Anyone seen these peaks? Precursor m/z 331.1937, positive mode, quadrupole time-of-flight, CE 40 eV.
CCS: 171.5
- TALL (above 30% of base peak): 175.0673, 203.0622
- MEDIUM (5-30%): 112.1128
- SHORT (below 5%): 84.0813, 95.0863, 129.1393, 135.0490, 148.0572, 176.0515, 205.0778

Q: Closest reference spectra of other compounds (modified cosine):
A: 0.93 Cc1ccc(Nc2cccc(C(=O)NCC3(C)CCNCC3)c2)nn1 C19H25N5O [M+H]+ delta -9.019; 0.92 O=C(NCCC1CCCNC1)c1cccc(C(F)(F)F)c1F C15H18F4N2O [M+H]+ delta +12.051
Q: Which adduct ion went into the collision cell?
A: [M+H]+
Q: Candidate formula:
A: C18H23FN4O
Q: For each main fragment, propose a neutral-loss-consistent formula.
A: 203.0622 C11H8FN2O+, 175.0673 C10H8FN2+, 112.1128 C7H14N+
Q: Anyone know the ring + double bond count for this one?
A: 9
Q: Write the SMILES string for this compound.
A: CC(N)C1CCCN(C(=O)Cc2ccn(-c3ccc(F)cc3)n2)C1
Q: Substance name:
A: 1-[3-(1-aminoethyl)piperidin-1-yl]-2-[1-(4-fluorophenyl)-1H-pyrazol-3-yl]ethan-1-one
